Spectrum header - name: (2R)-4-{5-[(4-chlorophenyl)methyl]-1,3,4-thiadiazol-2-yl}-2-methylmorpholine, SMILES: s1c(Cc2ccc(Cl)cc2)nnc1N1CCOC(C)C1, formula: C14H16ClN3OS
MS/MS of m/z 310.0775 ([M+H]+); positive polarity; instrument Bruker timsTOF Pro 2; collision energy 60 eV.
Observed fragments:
Strong: 125.016 [C7H6Cl+]
Medium: 116.050, 89.039 [C7H5+], 86.006
Weak: 150.011, 99.000
